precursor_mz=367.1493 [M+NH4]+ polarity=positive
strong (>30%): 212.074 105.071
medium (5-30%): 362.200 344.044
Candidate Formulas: C18H20FNO3S (+2.0 ppm), C13H16ClN9O (-3.3 ppm), C16H17F2N5S (-5.2 ppm), C15H24FNO3S2 (-7.7 ppm); 80 CHNOPSFCl formulas within 10 ppm
Formula: C18H20FNO3S
Rdbe: 9
Smiles: CCc1ccc(S(=O)(=O)N2CCOCC2c2cccc(F)c2)cc1
Instrument: Bruker timsTOF Pro 2
Collision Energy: stepped 20/40/60 eV
Ccs: 270.8
